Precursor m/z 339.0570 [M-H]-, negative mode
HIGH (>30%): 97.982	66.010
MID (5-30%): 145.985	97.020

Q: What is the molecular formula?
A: C11H15F3N4OS2
Q: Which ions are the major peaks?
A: 145.985 C3H4N3S2-; 97.982 C2N3S-
Q: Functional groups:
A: urea, thioether, trifluoromethyl
Q: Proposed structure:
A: CSc1nsc(NC(=O)N(CCC(F)(F)F)C2CCC2)n1
Q: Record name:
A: 3-cyclobutyl-1-[3-(methylsulfanyl)-1,2,4-thiadiazol-5-yl]-3-(3,3,3-trifluoropropyl)urea
Q: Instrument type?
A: Bruker timsTOF Pro 2
Q: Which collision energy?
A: 60 eV
Q: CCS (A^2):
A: 176.3
